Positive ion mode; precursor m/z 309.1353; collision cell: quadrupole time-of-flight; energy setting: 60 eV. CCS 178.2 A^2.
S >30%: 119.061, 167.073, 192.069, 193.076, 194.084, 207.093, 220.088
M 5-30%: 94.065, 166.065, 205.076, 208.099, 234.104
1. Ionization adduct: [M+H]+
2. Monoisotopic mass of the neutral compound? 308.1273
3. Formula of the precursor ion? C17H17N4O2+
4. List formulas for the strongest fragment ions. 220.088 C14H10N3+; 119.061 C7H7N2+; 94.065 C6H8N+
5. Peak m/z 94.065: C6H8N+
6. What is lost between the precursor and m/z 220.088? C3H7NO2
7. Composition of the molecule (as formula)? C17H16N4O2
8. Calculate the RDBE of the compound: 12
9. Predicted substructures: amide; aniline nitrogen; benzene ring; pyridine; alkyne
10. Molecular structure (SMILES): c1c(C#C)cccc1NC(=O)CN(C)c1ccnc(C(N)=O)c1
